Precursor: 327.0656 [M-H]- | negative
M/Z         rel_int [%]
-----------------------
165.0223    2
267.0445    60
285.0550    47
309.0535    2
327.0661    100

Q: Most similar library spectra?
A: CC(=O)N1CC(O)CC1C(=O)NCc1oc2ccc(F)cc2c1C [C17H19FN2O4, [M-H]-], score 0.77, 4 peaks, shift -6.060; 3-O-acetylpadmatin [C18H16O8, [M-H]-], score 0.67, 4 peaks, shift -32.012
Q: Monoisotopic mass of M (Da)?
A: 328.0727
Q: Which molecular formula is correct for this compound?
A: C16H13ClN4O2
Q: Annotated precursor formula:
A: C16H12ClN4O2-
Q: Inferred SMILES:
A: CC(=O)Nc1cc(Cl)ccc1NC(=O)c1cccc2cn[nH]c12
Q: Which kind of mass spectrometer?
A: Bruker timsTOF Pro 2
Q: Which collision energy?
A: 20 eV
Q: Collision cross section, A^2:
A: 170.0
